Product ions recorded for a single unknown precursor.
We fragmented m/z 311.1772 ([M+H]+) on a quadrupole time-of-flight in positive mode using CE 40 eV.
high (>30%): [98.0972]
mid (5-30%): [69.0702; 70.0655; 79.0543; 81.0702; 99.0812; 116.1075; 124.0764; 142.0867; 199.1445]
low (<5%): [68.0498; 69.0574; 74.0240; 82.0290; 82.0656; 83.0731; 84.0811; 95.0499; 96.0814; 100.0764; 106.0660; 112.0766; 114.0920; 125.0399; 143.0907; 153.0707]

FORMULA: C16H23FN2O3
SMILES: N(C(=O)N1CCC(C(C)O)C1)C(C)COc1ccc(F)cc1
NAME: N-[1-(4-fluorophenoxy)propan-2-yl]-3-(1-hydroxyethyl)pyrrolidine-1-carboxamide
